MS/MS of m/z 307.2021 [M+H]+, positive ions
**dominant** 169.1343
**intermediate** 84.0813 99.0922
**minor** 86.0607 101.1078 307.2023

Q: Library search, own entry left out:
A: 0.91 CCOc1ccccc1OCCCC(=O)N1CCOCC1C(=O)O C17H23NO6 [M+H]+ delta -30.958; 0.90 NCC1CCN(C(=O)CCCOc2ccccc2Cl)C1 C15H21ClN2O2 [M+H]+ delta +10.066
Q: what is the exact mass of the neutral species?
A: 306.1943
Q: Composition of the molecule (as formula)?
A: C17H26N2O3
Q: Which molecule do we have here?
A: 4-(2-ethoxyphenoxy)-1-(2-methylpiperazin-1-yl)butan-1-one
Q: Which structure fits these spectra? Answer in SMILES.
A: CCOc1ccccc1OCCCC(=O)N1CCNCC1C
Q: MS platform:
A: Bruker timsTOF Pro 2
Q: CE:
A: 20/40/60 eV combined
Q: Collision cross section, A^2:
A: 169.2
